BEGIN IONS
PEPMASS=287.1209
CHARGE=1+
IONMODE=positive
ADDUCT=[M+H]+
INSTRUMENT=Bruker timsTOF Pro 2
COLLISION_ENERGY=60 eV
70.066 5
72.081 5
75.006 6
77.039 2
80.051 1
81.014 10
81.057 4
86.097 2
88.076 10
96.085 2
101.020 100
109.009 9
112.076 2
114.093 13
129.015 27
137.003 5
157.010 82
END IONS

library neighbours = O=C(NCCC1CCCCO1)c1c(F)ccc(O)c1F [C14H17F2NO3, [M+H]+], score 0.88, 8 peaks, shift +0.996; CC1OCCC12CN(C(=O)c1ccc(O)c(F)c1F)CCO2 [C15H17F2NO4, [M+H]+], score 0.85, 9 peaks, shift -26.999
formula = C13H16F2N2O3
smiles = COc1c(F)ccc(F)c1C(=O)NCC1CNCCO1
